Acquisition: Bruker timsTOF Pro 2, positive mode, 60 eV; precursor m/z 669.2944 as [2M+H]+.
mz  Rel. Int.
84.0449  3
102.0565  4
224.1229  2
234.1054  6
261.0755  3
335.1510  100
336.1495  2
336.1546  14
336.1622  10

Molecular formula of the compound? C19H18N4O2. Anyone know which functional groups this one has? amide; lactam; benzene ring; imidazole. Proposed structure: Cn1c(-c2cccc(NC(=O)C3CCC(=O)N3)c2)nc2ccccc21.
